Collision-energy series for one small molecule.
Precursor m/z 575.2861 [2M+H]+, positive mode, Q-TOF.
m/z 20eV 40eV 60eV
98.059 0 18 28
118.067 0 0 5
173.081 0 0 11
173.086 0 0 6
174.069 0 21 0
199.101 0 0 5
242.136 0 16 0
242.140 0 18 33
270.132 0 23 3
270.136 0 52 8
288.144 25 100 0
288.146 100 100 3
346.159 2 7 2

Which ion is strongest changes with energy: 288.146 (C14H18N5O2+) at the low end, 242.140 (C13H16N5+) at the high end.
{"formula": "C14H17N5O2", "smiles": "CN1CCC(NC(=O)c2cc(-c3ccn(C)c3)[nH]n2)C1=O", "name": "5-(1-methyl-1H-pyrrol-3-yl)-N-(1-methyl-2-oxopyrrolidin-3-yl)-1H-pyrazole-3-carboxamide"}
